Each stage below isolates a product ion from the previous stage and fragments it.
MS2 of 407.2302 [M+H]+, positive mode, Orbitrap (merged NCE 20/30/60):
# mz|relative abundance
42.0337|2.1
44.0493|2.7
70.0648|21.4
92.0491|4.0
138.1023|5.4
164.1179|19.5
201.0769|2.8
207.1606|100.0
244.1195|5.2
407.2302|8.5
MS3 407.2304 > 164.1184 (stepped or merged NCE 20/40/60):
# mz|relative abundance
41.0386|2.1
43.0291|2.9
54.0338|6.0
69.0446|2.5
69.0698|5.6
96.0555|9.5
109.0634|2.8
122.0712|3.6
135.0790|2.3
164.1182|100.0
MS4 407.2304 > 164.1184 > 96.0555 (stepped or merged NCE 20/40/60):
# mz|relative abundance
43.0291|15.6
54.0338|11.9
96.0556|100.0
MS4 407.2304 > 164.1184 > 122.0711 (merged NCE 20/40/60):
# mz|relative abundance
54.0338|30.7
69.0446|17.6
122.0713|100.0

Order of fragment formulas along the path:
C21H27N8O+ -(C12H13N5O)-> C9H14N3+ -(C5H8)-> C4H6N3+
C21H27N8O+ -(C12H13N5O)-> C9H14N3+ -(C3H6)-> C6H8N3+
{"formula": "C21H26N8O", "smiles": "C1(c2nnc3n2CCN(C(=O)Nc2ccn(Cc4ccncc4)n2)C3C)CCCC1"}
